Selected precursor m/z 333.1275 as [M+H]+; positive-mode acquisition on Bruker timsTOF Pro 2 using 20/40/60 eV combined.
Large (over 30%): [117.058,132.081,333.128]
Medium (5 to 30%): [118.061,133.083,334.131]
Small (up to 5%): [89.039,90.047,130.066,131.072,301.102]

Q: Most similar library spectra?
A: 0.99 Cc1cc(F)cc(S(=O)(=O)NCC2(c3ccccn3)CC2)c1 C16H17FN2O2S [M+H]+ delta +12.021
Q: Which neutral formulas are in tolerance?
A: C12H23F3N2OS2 (-0.5 ppm), C17H20N2O3S (+2.3 ppm), C12H18F2N6OS (-8.6 ppm), C13H24Cl2F2N2O (-9.5 ppm); 74 CHNOPSFCl formulas within 10 ppm
Q: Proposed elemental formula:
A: C17H20N2O3S
Q: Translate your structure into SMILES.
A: COCc1cccc(S(=O)(=O)NCC2(c3ccccn3)CC2)c1
